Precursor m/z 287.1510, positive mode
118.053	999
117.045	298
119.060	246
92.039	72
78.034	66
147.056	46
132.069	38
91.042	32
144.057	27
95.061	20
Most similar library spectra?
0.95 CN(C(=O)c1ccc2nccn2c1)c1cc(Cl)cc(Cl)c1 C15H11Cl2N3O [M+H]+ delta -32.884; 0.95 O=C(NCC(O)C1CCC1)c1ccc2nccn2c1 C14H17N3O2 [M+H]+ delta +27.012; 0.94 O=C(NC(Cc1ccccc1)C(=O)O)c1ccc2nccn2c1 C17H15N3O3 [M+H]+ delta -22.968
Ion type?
[M+H]+
Which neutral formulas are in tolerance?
C15H18N4O2 (+2.6 ppm), C12H22ClF3N2 (+4.8 ppm), C12H22N4O2S (-9.2 ppm); 22 CHNOPSFCl formulas within 10 ppm
Formula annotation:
C15H18N4O2
Which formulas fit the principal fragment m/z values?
119.060 C7H7N2+; 118.053 C7H6N2+; 117.045 C7H5N2+
Identify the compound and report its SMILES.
C(=O)(c1ccc2nccn2c1)N1CCNC(=O)C1CCC
Instrument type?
Bruker timsTOF Pro 2
Energy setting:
60 eV
CCS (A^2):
170.9
